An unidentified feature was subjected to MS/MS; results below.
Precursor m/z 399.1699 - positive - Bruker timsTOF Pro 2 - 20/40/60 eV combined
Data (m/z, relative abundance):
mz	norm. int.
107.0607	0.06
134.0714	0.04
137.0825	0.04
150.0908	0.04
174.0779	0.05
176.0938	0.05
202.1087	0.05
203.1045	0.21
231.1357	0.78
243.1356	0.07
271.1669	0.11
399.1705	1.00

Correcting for [M+H]+, the parent compound comes out at 399.1699 - 1.0073 = 398.1626 Da.
Searched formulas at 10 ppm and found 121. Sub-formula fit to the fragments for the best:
C15H20F2N8O3 0.0 ppm, 100%
C25H22N2O3 -1.1 ppm, 100%
C20H23ClN6O +1.1 ppm, 100%
Both C20H23ClN6O and C25H22N2O3 annotate the same product ions, yet the formula is C20H23ClN6O (+1.1 ppm, RDBE 12).
MS2 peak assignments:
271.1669 C14H19N6+, loss of C6H5ClO
243.1356 C12H15N6+, loss of C8H9ClO
231.1357 C11H15N6+, loss of C9H9ClO
203.1045 C9H11N6+, loss of C11H13ClO
107.0607 C6H7N2+, loss of C14H17ClN4O
Match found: C20H23ClN6O / n1cncc(CCc2nnc(N3CCC(Oc4ccccc4Cl)C3)n2CC)c1
